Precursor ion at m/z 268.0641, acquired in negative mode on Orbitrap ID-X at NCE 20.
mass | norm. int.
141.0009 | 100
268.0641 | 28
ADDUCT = [M-H]-
NEUTRAL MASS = 269.0722
CANDIDATE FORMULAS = C13H8FN5O (+0.3 ppm), C15H12ClN3 (-2.2 ppm), C12H15NO4S (-3.0 ppm), C10H9F2N5O2 (-3.9 ppm); 9 CHNOPSFCl formulas within 5 ppm
FORMULA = C12H15NO4S
GROUPS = carboxylic acid, sulfonamide, benzene ring, piperidine
SMILES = O=C(O)C1CCCCN1S(=O)(=O)c1ccccc1
